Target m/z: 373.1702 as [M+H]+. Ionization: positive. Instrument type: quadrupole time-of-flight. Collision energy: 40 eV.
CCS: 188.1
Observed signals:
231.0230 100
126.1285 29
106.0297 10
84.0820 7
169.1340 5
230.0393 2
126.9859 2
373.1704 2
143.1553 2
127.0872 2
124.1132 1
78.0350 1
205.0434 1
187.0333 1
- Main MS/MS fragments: 169.1340 C9H17N2O+, 126.1285 C8H16N+, 106.0297 C6H4NO+, 84.0820 C5H10N+
- Identify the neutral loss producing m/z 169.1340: C10H8N2OS
- Anything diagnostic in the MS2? 84.0820 = tetrahydropyridinium (piperidine type)
- Assigned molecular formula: C19H24N4O2S
- How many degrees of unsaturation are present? 10
- SMILES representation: CC(C)N1CCC(NC(=O)c2sccc2NC(=O)c2ccncc2)CC1
- What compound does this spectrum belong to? N-(2-{[1-(propan-2-yl)piperidin-4-yl]carbamoyl}thiophen-3-yl)pyridine-4-carboxamide
